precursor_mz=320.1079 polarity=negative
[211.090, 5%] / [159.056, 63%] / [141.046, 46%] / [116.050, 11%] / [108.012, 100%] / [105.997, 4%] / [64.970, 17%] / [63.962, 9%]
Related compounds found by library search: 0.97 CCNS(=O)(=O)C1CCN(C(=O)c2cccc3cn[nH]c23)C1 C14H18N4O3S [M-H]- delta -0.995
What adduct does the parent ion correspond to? [M-H]-
What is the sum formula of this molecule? C15H19N3O3S
IHD? 8
Suggested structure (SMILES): CCNS(=O)(=O)C1CCN(C(=O)c2cccc3cc[nH]c23)C1
MS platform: Bruker timsTOF Pro 2
Collision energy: 40 eV
Collision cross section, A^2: 179.1
